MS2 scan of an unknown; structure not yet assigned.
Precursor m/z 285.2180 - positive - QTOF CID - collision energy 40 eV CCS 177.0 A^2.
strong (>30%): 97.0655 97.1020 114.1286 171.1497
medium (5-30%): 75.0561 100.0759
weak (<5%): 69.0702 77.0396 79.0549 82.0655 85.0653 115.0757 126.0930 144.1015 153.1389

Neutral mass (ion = [M+H]+): 285.2180 - 1.0073 = 284.2107 Da.
How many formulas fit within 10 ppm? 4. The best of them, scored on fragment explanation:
C15H28N2O3 +2.6 ppm, 19%
C13H25FN6 -6.2 ppm, 2%
C15H28F4 -7.0 ppm, 0%
C8H25FN8O2 +8.0 ppm, 2%
The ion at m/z 115.0757 discriminates the candidates: C15H28N2O3 gives C6H11O2+, while C13H25FN6 offers no subformula.
Fragment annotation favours C15H28N2O3, with a +2.6 ppm error and RDBE of 3.
Product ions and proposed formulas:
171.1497 C9H19N2O+, loss of C6H10O2
114.1286 C7H16N+, loss of C8H13NO3
97.1020 C7H13+, loss of C8H16N2O3
97.0655 C6H9O+, loss of C9H20N2O2
75.0561 C2H7N2O+, loss of C13H22O2
It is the C15H28N2O3 compound drawn as CC1CCC(NC(=O)CNC2(CO)CCOCC2)CC1.
